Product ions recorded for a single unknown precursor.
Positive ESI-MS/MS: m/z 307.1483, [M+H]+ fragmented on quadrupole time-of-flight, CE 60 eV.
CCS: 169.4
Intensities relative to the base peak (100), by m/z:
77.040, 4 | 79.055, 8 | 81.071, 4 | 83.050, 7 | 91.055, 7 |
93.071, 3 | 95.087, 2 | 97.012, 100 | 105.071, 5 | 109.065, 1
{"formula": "C16H22N2O2S", "smiles": "c1ccc(CNC(=O)NC2C3CCOC3C23CCCC3)s1"}
